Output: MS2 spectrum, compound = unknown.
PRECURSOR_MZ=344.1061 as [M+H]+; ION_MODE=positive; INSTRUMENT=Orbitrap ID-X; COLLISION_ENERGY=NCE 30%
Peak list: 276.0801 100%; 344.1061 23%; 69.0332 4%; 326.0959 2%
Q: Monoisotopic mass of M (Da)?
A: 343.0991
Q: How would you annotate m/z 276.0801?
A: C13H14N3O2S+
Q: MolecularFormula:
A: C17H17N3O3S
Q: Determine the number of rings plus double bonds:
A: 11
Q: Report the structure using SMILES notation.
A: Cc1sc(NC(=O)C2CC2)nc1-c1ccc2c(c1)N(C)C(=O)CO2
